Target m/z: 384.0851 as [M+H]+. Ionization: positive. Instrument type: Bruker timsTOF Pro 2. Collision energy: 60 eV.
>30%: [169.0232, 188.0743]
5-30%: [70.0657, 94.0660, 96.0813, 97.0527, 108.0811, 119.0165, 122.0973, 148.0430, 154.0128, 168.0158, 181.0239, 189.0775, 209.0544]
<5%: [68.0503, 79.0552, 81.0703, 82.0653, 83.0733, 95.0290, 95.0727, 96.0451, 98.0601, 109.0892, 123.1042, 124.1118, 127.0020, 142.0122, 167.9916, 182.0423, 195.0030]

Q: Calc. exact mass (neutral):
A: 383.0774
Q: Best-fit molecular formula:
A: C16H18FN3O3S2
Q: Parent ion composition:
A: C16H19FN3O3S2+
Q: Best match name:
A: 2-[cyclopropyl(1,1-dioxo-1lambda6-thiolan-3-yl)amino]-N-(6-fluoro-1,3-benzothiazol-2-yl)acetamide
Q: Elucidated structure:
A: O=C(CN(C1CC1)C1CCS(=O)(=O)C1)Nc1nc2ccc(F)cc2s1
